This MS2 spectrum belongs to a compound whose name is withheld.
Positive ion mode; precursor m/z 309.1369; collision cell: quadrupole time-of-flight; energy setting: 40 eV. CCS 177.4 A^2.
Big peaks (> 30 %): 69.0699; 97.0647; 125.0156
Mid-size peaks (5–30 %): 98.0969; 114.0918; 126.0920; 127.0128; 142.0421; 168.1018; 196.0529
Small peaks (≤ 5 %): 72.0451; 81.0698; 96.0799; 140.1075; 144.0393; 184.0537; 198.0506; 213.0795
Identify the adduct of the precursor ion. [M+H]+
Which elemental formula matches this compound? C16H21ClN2O2
Can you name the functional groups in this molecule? amide; benzene ring; aryl chloride
Can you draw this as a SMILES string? c1(CNC(=O)CCNC(=O)C2CCCC2)ccccc1Cl
Compound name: N-[(2-chlorophenyl)methyl]-3-(cyclopentylformamido)propanamide
